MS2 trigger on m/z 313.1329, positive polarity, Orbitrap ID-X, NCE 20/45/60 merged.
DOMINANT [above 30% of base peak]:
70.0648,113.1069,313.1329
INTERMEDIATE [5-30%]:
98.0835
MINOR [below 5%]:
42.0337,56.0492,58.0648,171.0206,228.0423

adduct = [M+H]+
formula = C13H20N4O3S
groups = amide; tertiary amine; sulfonamide; benzene ring; piperazine
smiles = O=S(N)(=O)c1ccc(NC(=O)CN2CCN(C)CC2)cc1
